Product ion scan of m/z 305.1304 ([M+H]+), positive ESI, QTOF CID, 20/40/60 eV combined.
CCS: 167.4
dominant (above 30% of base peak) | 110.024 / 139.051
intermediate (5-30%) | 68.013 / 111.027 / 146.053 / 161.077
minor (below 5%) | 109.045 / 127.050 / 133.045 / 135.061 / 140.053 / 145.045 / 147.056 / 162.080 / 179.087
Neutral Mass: 304.1223
Formula: C16H17FN2O3
Fragments: 161.077 C11H10F+; 146.053 C10H7F+; 139.051 C6H7N2O2+; 133.045 C9H6F+; 127.050 C5H7N2O2+; 110.024 C5H4NO2+; 68.013 C3H2NO+
Smiles: Cc1ocnc1C(=O)NCC1CCOC1c1ccc(F)cc1
